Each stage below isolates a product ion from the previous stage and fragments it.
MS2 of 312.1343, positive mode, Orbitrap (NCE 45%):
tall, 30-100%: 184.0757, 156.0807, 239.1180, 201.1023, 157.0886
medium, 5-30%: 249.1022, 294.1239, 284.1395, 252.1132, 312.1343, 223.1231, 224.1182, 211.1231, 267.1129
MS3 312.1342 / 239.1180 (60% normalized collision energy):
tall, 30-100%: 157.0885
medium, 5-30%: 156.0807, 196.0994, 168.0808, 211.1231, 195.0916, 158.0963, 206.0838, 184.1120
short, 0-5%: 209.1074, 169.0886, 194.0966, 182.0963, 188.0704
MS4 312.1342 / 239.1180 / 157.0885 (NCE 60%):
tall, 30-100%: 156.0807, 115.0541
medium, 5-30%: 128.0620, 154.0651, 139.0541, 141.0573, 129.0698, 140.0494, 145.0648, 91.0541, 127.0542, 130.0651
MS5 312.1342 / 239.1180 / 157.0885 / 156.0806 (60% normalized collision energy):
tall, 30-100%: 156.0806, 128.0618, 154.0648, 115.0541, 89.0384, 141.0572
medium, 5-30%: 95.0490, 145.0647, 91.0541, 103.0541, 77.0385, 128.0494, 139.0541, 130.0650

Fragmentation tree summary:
C17H18N3O3+, minus C2H3NO2 gives C15H15N2O+, minus C4H4NO gives C11H11N+, minus H gives C11H10N+
ADDUCT: [M+H]+
FORMULA: C17H17N3O3
SMILES: Cc1ccc2nc(C)cc(C(=O)NC3CCC(=O)NC3=O)c2c1
